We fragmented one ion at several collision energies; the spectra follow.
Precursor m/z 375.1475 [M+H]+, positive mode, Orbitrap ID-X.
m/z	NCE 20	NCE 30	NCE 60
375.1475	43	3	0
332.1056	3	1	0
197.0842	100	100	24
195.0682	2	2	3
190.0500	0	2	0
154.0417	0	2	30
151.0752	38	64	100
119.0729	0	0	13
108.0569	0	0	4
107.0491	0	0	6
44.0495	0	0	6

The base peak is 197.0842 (C10H14ClN2+) when the collision energy is low and 151.0752 (C9H11O2+) when it is high.
Fragments: 197.0842 C10H14ClN2+; 154.0417 C8H9ClN+; 151.0752 C9H11O2+; 119.0729 C8H9N+
Formula: C20H23ClN2O3
Smiles: COc1ccc(CC(=O)N2CCN(c3ccc(Cl)cc3)CC2)cc1OC
